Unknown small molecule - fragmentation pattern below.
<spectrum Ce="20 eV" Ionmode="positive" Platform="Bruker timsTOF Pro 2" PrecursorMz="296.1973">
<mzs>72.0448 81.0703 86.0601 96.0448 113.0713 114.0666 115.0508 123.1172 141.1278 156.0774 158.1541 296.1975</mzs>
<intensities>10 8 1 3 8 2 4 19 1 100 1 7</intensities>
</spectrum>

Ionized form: [M+H]+. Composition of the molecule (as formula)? C15H25N3O3. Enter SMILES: Cc1noc(C)c1NC(=O)NC(C)(CO)C1CCCCC1.
